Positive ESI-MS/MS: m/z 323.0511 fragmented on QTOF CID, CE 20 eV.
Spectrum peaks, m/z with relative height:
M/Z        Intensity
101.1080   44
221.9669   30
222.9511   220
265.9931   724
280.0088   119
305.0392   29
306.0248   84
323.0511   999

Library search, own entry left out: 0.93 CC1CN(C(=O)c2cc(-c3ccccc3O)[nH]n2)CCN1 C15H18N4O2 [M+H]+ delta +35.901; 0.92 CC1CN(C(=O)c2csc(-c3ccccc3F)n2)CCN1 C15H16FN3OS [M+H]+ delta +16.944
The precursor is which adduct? [M+H]+
Top-ranked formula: C13H15BrN4O
Can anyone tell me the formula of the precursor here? C13H16BrN4O+
Peak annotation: 280.0088 C11H11BrN3O+; 265.9931 C10H9BrN3O+; 222.9511 C8H4BrN2O+
Report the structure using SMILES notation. O=C(c1n[nH]c2ccc(Br)cc12)N1CCNC(C)C1
